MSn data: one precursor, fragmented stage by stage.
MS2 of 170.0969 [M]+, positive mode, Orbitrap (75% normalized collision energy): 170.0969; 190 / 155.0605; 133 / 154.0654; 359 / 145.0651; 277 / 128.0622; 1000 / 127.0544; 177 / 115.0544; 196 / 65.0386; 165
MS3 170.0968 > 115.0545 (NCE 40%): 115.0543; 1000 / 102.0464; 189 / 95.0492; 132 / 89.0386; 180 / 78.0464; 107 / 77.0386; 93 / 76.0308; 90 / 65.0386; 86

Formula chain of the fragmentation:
C12H12N+ -(C3H5N)-> C9H7+
Formula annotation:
C12H12N+
Predicted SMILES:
C[n+]1ccc(-c2ccccc2)cc1
Known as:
Cyperquat
